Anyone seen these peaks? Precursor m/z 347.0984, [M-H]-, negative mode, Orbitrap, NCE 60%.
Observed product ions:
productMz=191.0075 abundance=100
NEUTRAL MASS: 348.1056
CANDIDATE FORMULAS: C14H20O10 (+0.1 ppm), C16H17FN4O2S (+0.1 ppm), C17H23Cl2FO2 (-0.7 ppm), C14H19F2N2O4P (+1.8 ppm); 47 CHNOPSFCl formulas within 5 ppm
FORMULA: C16H17FN4O2S
FRAGMENTS: 191.0075 C9H4FN2S-
SMILES: CN(C)CCCN(C(=O)c1ccno1)c1nc2ccc(F)cc2s1
